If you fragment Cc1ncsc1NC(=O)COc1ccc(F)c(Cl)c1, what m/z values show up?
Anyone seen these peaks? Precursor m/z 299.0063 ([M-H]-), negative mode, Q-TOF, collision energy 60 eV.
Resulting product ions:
Peak m/z,Abund,Annotation
89.0036,61,C6HO-
109.0098,80,C6H2FO-
112.0098,3,
133.0196,3,
144.9866,100,
168.9968,11,
CCS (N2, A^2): 164.4
